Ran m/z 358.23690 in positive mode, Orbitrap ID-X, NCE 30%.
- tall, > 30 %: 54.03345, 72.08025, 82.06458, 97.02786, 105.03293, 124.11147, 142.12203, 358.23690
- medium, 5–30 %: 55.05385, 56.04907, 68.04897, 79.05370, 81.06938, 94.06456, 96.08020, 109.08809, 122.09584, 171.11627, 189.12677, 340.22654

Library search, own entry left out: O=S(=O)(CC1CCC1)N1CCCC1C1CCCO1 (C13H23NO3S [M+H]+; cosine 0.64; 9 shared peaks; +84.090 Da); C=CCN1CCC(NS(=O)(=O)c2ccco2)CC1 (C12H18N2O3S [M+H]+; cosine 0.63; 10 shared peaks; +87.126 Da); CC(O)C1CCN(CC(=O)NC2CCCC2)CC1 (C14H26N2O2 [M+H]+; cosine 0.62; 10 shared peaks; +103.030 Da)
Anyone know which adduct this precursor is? [M+H]+
How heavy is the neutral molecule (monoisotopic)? 357.2304
Candidate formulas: C22H31NO3 (-2.2 ppm), C15H28FN7O2 (+2.2 ppm), C13H33FN5O3P (-2.5 ppm), C15H31N7OS (-4.1 ppm); 12 CHNOPSFCl formulas within 5 ppm
What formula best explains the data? C22H31NO3
Major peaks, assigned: 142.12203 C8H16NO+; 124.11147 C8H14N+; 97.02786 C5H5O2+; 72.08025 C4H10N+; 54.03345 C3H4N+
Q: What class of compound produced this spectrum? Benzenoids / Benzene and substituted derivatives
Assigned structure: CCN(CC)CC#CCOC(=O)C(O)(c1ccccc1)C1CCCCC1
Compound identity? oxybutynin
